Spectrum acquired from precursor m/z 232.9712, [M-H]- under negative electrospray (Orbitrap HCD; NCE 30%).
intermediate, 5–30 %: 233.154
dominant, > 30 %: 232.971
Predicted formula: C10H7BrN2
